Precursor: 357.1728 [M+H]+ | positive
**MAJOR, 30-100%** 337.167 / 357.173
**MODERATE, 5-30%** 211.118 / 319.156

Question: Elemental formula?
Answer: C16H22F2N4O3
Question: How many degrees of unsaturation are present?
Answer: 7
Question: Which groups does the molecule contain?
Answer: amide; morpholine; pyrazole
Question: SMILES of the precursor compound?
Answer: O=C(Nc1ccn(CC(=O)N2CCOCC2)n1)C1CCC(F)(F)CC1
Question: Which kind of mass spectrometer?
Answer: Orbitrap ID-X
Question: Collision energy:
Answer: NCE 30%
